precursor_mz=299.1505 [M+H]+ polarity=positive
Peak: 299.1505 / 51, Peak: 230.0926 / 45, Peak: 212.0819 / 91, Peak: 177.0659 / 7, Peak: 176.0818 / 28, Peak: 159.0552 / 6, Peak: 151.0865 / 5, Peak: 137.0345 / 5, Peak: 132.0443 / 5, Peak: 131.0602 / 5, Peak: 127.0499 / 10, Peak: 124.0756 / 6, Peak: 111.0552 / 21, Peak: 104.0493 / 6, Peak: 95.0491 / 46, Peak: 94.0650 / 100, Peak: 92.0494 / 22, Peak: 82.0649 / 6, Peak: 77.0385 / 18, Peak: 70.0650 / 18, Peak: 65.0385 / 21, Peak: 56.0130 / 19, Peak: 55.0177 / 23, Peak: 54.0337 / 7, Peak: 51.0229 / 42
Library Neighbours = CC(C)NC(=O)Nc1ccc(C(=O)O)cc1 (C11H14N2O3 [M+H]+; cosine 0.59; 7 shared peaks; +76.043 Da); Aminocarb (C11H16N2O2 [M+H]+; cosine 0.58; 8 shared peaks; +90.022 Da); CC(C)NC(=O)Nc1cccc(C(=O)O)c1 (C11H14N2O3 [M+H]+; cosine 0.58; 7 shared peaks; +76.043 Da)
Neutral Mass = 298.1430
Candidate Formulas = C16H18N4O2 (+0.8 ppm), C9H18N10S (-1.5 ppm), C11H19ClN8 (+3.7 ppm), C14H23N2O3P (-4.7 ppm); 13 CHNOPSFCl formulas within 5 ppm
Formula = C16H18N4O2
Diagnostic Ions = 77.0385 = phenyl, 70.0650 = pyrrolinium (proline/pyrrolidine immonium)
Groups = amide; secondary amine; benzene ring; pyrrolidine
Smiles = O=C(Cc1noc(C2CC23CCNC3)n1)Nc1ccccc1
Instrument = Orbitrap ID-X, MSn scans merged into one pseudo-MS2
Collision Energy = merged NCE 20/30/40/60
